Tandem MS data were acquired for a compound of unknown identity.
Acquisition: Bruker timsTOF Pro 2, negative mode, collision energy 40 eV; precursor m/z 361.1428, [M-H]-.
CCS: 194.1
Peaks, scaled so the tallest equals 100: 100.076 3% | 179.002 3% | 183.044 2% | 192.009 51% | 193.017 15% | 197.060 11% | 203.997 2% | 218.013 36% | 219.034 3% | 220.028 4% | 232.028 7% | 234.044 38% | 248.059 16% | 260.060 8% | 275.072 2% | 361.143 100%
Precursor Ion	C18H22ClN4O2-
Formula	C18H23ClN4O2
Smiles	CC(C)(C)C(=O)N1CCN(Cc2nc3ccc(Cl)cc3c(=O)[nH]2)CC1
